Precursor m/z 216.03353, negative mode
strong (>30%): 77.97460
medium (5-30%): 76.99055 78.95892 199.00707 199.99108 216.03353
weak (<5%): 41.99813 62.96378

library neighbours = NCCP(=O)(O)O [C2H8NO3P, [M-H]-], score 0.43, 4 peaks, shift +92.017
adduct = [M-H]-
candidate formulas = C8H11NO4S (-0.3 ppm), C6H13F2NOS2 (+0.7 ppm), C6H5F2N5O2 (-1.5 ppm), C7H9FN3O2P (-3.8 ppm), C8H9ClFN3O (-4.7 ppm); 8 CHNOPSFCl formulas within 5 ppm
formula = C7H9FN3O2P
class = Benzoic acids and derivatives
groups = amide, benzene ring, aryl fluoride
name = Flurofamide
smiles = NP(N)(=O)NC(=O)c1ccc(F)cc1
instrument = Orbitrap ID-X, MSn scans merged into one pseudo-MS2
collision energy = NCE 15/20/40/60 merged
